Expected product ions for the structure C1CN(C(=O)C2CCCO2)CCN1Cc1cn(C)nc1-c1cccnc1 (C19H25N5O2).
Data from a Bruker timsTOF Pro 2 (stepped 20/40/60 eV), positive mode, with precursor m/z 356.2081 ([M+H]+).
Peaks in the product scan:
small [<5%]: m/z 174.1016 [C10H12N3+]; 155.0610 [C10H7N2+]; 142.0533 [C9H6N2+]; 156.0627; 117.0580; 118.0656 [C8H8N+]
medium [5-30%]: m/z 356.2084 [C19H26N5O2+]; 131.0612 [C8H7N2+]; 143.0611 [C9H7N2+]; 145.0765 [C9H9N2+]; 157.0643; 105.0454 [C6H5N2+]
large [>30%]: m/z 172.0876 [C10H10N3+]
